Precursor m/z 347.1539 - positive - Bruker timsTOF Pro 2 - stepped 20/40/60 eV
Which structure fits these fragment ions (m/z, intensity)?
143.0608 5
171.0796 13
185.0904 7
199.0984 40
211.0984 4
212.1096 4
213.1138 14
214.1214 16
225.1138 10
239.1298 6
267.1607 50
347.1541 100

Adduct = [M+H]+
Neutral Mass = 346.1463
Formula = C17H22N4O2S
Rdbe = 9
Groups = sulfone, aniline nitrogen, benzene ring, pyrimidine
Name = 6-(4-methanesulfonylazepan-1-yl)-N-phenylpyrimidin-4-amine
Smiles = CS(=O)(=O)C1CCCN(c2cc(Nc3ccccc3)ncn2)CC1
